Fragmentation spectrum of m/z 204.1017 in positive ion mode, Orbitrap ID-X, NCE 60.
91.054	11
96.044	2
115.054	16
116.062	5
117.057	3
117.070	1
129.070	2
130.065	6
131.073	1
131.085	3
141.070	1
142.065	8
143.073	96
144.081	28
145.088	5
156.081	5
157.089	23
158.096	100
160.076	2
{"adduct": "[M+H]+", "candidate_formulas": "C12H13NO2 (-1.0 ppm), C7H14ClN5 (+3.2 ppm), C5H13N7S (-4.4 ppm)", "formula": "C12H13NO2", "fragments": "158.096 C11H12N+; 144.081 C10H10N+; 143.073 C10H9N+", "neutral_losses": "CH2O2 (formic acid (or H2O + CO)) to 158.096; C2H4O2 (acetic acid) to 144.081", "groups": "carboxylic acid; benzene ring; indole", "smiles": "Cc1ccc2[nH]c(C)c(CC(=O)O)c2c1"}
